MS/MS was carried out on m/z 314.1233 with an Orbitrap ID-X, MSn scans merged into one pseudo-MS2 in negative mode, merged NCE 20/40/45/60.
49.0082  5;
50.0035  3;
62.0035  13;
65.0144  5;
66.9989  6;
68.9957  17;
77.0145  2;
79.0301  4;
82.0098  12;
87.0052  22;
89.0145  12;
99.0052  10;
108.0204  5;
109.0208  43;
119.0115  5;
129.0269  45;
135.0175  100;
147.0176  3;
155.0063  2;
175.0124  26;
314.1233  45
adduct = [M-H]-
formula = C13H16F3N5O
smiles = CCCCn1nccc1NC(=O)Cn1ccc(C(F)(F)F)n1
